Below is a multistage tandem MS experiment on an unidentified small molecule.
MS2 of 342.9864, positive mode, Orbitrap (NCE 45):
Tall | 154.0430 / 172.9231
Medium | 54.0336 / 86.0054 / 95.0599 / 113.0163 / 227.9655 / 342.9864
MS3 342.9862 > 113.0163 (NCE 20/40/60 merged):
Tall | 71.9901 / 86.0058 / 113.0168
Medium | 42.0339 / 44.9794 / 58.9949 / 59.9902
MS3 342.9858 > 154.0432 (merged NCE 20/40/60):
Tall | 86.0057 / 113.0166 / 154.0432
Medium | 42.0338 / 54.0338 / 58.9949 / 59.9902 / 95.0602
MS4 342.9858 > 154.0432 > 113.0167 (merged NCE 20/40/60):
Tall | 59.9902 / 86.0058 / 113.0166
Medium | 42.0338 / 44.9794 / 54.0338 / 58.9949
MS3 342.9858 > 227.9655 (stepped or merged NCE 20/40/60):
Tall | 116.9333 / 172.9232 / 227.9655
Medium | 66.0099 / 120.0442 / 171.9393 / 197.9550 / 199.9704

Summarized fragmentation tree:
C11H12BrN4O2S+ -(C7H7BrN2O2)-> C4H5N2S+
C11H12BrN4O2S+ -(C5H4BrNO2)-> C6H8N3S+ -(C2H3N)-> C4H5N2S+
C11H12BrN4O2S+ -(C3H5N3S)-> C8H7BrNO2+
Adduct	[M+H]+
Formula	C11H11BrN4O2S
Smiles	C1C(NC(=O)c2ccc(Br)o2)CN1c1nnc(C)s1
